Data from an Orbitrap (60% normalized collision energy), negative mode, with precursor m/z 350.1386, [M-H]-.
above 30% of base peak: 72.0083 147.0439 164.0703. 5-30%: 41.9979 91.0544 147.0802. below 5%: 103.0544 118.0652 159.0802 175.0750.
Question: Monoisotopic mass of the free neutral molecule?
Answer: 351.1471
Question: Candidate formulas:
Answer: C16H22ClN5O2 (-0.9 ppm), C13H25N3O6S (-1.5 ppm), C10H23F2N3O8 (+1.6 ppm), C8H24Cl2FN9O (-1.7 ppm), C21H21NO4 (-3.4 ppm); 31 CHNOPSFCl formulas within 5 ppm
Question: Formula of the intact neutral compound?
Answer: C21H21NO4
Question: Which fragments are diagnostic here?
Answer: 41.9979 = cyanate
Question: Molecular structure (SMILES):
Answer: c1(CC(NC(=O)Cc2coc3cc(C)c(C)cc23)C(=O)O)ccccc1
